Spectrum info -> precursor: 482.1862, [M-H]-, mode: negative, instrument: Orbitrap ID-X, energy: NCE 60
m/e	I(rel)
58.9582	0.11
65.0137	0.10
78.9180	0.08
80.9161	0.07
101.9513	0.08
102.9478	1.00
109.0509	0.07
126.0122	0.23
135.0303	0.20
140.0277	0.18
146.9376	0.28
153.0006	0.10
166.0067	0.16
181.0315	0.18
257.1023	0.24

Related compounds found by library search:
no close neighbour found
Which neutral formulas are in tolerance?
C24H29N5O4S (-1.1 ppm), C14H35FN5O8PS (+1.4 ppm), C16H34Cl2F3N7S (+1.9 ppm), C16H28ClF2N9O4 (+2.9 ppm), C28H21N9 (+3.1 ppm); 127 CHNOPSFCl formulas within 5 ppm
What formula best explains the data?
C24H29N5O4S
Q: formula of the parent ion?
C24H28N5O4S-
Main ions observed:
181.0315 C7H7N3OS-
The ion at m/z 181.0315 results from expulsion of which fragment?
C17H21N2O3
Identify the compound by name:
ETHYL 4-[2-({6-[4-(CYCLOPROPYLCARBAMOYL)PIPERIDIN-1-YL]PYRIMIDIN-4-YL}SULFANYL)ACETAMIDO]BENZOATE
What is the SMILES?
CCOC(=O)c1ccc(NC(=O)CSc2cc(N3CCC(C(=O)NC4CC4)CC3)ncn2)cc1
